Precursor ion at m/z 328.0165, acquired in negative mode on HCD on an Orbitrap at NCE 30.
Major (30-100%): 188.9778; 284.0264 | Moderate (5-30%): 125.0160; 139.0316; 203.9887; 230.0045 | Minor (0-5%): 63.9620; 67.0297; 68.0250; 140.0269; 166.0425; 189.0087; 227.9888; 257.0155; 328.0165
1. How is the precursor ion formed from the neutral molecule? [M-H]-
2. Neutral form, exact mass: 329.0237
3. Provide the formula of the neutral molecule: C12H12ClN3O4S
4. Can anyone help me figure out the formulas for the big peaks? 284.0264 C11H11ClN3O2S-; 203.9887 C7H7ClNO2S-; 188.9778 C7H6ClO2S-; 125.0160 C7H6Cl-; 63.9620 O2S-
5. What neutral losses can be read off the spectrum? CO2 (carbon dioxide) to 284.0264
6. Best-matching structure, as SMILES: Cc1cc(Cl)ccc1S(=O)(=O)Nc1cnn(CC(=O)O)c1
